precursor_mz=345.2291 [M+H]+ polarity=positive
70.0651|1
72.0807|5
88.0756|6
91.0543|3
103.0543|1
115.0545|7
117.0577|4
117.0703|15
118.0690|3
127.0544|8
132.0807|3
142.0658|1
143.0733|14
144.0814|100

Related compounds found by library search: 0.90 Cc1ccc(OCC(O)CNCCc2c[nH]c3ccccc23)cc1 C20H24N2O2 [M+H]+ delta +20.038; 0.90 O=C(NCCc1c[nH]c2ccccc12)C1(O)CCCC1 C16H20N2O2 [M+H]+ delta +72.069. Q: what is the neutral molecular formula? C19H28N4O2. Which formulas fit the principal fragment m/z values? 144.0814 C10H10N+, 143.0733 C10H9N+, 127.0544 C10H7+, 115.0545 C9H7+, 88.0756 C4H10NO+. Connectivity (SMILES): O1CCN(C(C)(C)CNC(=O)NCCc2c[nH]c3ccccc23)CC1. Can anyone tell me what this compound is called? 3-[2-(1H-indol-3-yl)ethyl]-1-[2-methyl-2-(morpholin-4-yl)propyl]urea. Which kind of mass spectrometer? Bruker timsTOF Pro 2. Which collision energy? 60 eV. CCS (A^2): 176.4.
